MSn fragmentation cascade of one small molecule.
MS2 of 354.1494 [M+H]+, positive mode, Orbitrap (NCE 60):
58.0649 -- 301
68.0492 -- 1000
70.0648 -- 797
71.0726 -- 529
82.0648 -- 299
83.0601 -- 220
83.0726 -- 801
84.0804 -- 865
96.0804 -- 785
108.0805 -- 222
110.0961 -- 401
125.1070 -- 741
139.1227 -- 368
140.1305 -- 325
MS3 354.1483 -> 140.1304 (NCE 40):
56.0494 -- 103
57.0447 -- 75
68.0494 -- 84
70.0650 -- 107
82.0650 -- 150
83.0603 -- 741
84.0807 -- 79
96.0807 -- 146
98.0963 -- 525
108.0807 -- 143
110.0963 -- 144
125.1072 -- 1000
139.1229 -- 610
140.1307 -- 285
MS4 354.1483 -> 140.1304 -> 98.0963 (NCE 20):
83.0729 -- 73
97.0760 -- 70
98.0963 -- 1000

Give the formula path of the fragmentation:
C16H24N3O4S+ -(C8H8NO4S)-> C8H16N2+ -(C2H4N)-> C6H12N+
Which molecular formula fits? C16H23N3O4S
Structure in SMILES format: Cc1cc([N+](=O)[O-])c(C)c(S(=O)(=O)N(C)C2CN3CCC2CC3)c1
Give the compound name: N-{1-azabicyclo[2.2.2]octan-3-yl}-N,2,5-trimethyl-3-nitrobenzene-1-sulfonamide
